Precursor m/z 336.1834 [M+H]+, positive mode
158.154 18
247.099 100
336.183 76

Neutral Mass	335.1764
Formula	C18H26ClN3O
Fragments	247.099 C14H16ClN2+; 158.154 C9H20NO+
Class	Organoheterocyclic compounds > Quinolines and derivatives > Aminoquinolines and derivatives
Name	Hydroxychloroquine
Smiles	CCN(CCO)CCCC(C)Nc1ccnc2cc(Cl)ccc12
Instrument	Orbitrap ID-X
Collision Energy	NCE 20%
